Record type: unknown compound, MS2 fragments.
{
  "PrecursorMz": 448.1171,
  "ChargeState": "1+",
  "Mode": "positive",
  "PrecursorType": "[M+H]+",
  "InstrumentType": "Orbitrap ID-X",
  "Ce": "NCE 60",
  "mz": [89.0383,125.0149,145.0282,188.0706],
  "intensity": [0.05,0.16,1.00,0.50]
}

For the [M+H]+ case the neutral comes to 448.1171 - 1.0073 = 447.1098 Da.
Of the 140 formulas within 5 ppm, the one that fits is C23H18ClN5O3 (0.0 ppm, RDBE 17).
Fragment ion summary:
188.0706 C11H10NO2+, loss of C12H9ClN4O
145.0282 C9H5O2+, loss of C14H14ClN5O
125.0149 C7H6Cl+, loss of C16H13N5O3; chlorobenzyl
89.0383 C7H5+, loss of C16H14ClN5O3
Structural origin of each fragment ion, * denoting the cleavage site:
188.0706 *CCNC(=O)c1cc2ccccc2o1
145.0282 *C(=O)c1cc2ccccc2o1
125.0149 *Cc1cccc(Cl)c1
89.0383 *Cc1cccc(*)c1
Result: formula C23H18ClN5O3, SMILES O=C(NCCn1ncc2c(=O)n(Cc3cccc(Cl)c3)cnc21)c1cc2ccccc2o1
